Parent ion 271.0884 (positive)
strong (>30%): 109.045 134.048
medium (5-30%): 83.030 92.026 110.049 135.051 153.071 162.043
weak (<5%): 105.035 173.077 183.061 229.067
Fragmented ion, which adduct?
[M+H]+
Formula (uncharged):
C15H11FN2O2
Assign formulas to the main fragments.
183.061 C13H8F+; 173.077 C12H10F+; 162.043 C8H6N2O2+; 109.045 C7H6F+; 92.026 C6H4O+
Any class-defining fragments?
109.045 = fluorobenzyl
Functional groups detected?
benzene ring, aryl fluoride
Structure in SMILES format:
Fc1ccc(COc2cccc(-c3nnco3)c2)cc1
Instrument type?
Bruker timsTOF Pro 2
CE:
40 eV
CCS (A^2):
161.9
